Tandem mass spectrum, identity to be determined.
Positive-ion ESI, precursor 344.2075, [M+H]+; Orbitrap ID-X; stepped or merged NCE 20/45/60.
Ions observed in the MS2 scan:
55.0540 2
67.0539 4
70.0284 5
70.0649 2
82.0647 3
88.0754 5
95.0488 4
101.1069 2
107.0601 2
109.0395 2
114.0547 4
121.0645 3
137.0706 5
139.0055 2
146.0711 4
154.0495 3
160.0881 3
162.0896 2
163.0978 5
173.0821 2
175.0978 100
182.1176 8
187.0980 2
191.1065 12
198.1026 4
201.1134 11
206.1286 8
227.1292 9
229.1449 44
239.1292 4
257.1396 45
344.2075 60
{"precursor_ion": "C18H26N5O2+", "fragments": "257.1396 C14H17N4O+; 229.1449 C13H17N4+; 227.1292 C13H15N4+; 201.1134 C11H13N4+; 182.1176 C10H16NO2+; 175.0978 C9H11N4+; 163.0978 C8H11N4+; 137.0706 C7H9N2O+", "neutral_losses": "C4H9NO (morpholine) to 257.1396", "formula": "C18H25N5O2", "rdbe": "9", "smiles": "CCc1c[nH]c2ncnc(N3CCC(C(=O)N4CCOCC4)CC3)c12"}
